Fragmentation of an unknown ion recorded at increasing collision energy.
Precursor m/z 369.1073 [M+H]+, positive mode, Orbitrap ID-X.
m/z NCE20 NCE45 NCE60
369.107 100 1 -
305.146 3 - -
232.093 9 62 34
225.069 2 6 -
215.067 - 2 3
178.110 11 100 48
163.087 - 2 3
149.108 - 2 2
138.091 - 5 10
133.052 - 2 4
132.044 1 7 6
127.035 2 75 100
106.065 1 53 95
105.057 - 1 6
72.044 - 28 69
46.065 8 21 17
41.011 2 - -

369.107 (C17H19F2N2O3S+) dominates at low energy and 127.035 (C7H5F2+) at high energy.
{"fragments": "178.110 C10H14N2O+; 127.035 C7H5F2+; 106.065 C7H8N+; 72.044 C3H6NO+; 46.065 C2H8N+", "formula": "C17H18F2N2O3S", "smiles": "CN(C)C(=O)Cc1ccc(NS(=O)(=O)Cc2cc(F)cc(F)c2)cc1"}
